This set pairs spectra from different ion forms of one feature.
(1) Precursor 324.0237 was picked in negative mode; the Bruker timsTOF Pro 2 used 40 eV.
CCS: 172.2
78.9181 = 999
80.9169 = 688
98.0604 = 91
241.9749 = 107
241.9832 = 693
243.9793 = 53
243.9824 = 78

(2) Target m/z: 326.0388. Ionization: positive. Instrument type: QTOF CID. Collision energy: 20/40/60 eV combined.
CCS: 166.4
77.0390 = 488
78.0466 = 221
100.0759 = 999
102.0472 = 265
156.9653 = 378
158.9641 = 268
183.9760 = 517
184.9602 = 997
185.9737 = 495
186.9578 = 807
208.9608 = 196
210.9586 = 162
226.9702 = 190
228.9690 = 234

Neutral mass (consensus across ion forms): 325.0310 from 324.0237 as [M-H]-; 325.0315 from 326.0388 as [M+H]+
formula	C14H16BrNO3
fragments	from the [M-H]- precursor, 241.9832 C9H9BrNO2-; 98.0604 C5H8NO-; 78.9181 Br-
smiles	C=CCCC(=O)NC(CC(=O)O)c1ccc(Br)cc1
name	3-(4-bromophenyl)-3-(pent-4-enamido)propanoic acid
